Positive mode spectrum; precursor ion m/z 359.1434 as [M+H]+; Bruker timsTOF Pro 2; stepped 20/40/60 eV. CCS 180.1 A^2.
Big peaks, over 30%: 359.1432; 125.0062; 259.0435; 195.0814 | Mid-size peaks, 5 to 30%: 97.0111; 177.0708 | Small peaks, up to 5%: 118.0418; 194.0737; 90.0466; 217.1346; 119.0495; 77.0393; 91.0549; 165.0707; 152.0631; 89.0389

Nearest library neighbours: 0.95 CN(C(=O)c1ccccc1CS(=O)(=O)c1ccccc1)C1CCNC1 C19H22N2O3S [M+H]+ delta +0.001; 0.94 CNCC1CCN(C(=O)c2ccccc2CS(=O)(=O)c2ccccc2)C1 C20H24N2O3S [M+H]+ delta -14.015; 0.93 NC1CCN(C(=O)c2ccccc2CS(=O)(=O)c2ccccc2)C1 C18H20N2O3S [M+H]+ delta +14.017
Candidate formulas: C19H19F5O (+1.4 ppm), C19H22N2O3S (+2.8 ppm), C14H20F2N6OS (-7.3 ppm), C11H20F6N2O4 (+9.5 ppm); 88 CHNOPSFCl formulas within 10 ppm
Formula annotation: C19H22N2O3S
Detected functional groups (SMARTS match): amide, sulfone, secondary amine, benzene ring, piperazine
Enter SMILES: c1ccccc1S(=O)(=O)Cc1ccccc1C(=O)N1CCNC(C)C1
